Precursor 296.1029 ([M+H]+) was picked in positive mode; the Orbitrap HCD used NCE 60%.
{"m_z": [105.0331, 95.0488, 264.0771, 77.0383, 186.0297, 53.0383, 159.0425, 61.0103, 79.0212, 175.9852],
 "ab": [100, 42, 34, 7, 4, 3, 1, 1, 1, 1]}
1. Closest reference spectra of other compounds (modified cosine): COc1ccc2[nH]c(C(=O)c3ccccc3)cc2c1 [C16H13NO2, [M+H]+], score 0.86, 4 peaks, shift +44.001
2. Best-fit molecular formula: C16H13N3O3
3. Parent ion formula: C16H14N3O3+
4. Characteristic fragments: 105.0331 = benzoyl, 77.0383 = phenyl
5. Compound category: Benzenoids > Benzene and substituted derivatives > Benzophenones
6. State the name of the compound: mebendazole
7. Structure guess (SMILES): COC(=O)Nc1nc2ccc(C(=O)c3ccccc3)cc2[nH]1
